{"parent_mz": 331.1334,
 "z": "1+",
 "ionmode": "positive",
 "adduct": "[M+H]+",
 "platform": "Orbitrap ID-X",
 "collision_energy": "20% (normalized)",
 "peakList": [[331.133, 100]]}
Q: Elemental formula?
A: C15H18N6OS
